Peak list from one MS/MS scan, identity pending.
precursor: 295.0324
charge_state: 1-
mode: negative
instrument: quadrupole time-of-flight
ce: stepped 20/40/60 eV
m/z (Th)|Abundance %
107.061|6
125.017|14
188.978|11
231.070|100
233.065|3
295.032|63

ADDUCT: [M-H]-
FORMULA: C13H13ClN2O2S
SMILES: Cc1cc(S(=O)(=O)Nc2ncccc2C)ccc1Cl
